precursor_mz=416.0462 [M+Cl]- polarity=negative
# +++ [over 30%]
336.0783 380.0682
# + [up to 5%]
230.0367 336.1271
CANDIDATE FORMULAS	C21H16ClNO4 (0.0 ppm), C11H14ClF2N7O4 (+1.1 ppm), C10H19Cl2F2N5O4 (-3.7 ppm); 77 CHNOPSFCl formulas within 5 ppm
FORMULA	C21H16ClNO4
FRAGMENTS	380.0682 C21H15ClNO4-, 336.0783 C20H15ClNO2-
SMILES	O=C(Nc1ccc(Cl)c(C(=O)O)c1)c1ccc(OCc2ccccc2)cc1
INSTRUMENT	Orbitrap ID-X
COLLISION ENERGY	15% (normalized)
